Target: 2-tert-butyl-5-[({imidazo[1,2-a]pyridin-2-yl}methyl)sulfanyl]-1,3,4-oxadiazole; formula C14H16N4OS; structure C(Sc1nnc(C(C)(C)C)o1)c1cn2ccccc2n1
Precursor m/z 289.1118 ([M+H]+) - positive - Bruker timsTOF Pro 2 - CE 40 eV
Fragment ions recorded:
**>30%** 131.061 [C8H7N2+]
**5-30%** 105.045 [C6H5N2+], 132.068 [C8H8N2+]
**<5%** 78.035, 163.033 [C8H7N2S+]
Ion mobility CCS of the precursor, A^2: 169.6
